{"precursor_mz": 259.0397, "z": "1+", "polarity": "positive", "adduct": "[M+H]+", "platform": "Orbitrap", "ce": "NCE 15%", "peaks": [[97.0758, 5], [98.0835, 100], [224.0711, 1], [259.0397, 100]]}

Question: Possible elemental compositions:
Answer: C11H12Cl2N2O (-0.9 ppm), C9H8ClFN4O2 (+1.7 ppm), C6H9ClF2N4O3 (-2.7 ppm), C17H6O3 (+2.8 ppm); 19 CHNOPSFCl formulas within 5 ppm
Question: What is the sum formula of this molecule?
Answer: C11H12Cl2N2O
Question: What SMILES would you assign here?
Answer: CC(Oc1c(Cl)cccc1Cl)C1=NCCN1
Question: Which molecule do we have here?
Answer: Lofexidine
